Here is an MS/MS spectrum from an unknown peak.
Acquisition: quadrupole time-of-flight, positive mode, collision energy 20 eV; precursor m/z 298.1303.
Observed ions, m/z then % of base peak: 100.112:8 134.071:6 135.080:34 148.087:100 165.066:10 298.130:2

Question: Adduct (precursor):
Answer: [M+H]+
Question: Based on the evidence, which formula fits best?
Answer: C15H15N5O2
Question: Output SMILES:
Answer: c1(-c2nnc(CN3CCc4cncnc4C3)o2)occc1C
Question: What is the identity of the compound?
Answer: 2-(3-methylfuran-2-yl)-5-({5H,6H,7H,8H-pyrido[3,4-d]pyrimidin-7-yl}methyl)-1,3,4-oxadiazole
